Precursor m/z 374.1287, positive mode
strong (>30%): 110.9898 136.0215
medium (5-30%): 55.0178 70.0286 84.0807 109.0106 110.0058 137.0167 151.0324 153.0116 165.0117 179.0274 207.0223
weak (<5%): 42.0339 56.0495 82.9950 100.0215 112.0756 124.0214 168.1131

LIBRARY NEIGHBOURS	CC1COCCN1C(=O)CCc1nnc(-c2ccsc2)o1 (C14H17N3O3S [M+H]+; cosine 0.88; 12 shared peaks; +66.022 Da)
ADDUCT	[M+H]+
FORMULA	C17H19N5O3S
FRAGMENTS	207.0223 C9H7N2O2S+; 165.0117 C7H5N2OS+; 153.0116 C6H5N2OS+; 137.0167 C6H5N2S+; 55.0178 C3H3O+
DIAGNOSTIC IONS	84.0807 = tetrahydropyridinium (piperidine type)
SMILES	Cc1noc(C2CCN(C(=O)CCc3nnc(-c4ccsc4)o3)CC2)n1
INSTRUMENT	Orbitrap ID-X
COLLISION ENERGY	NCE 60%
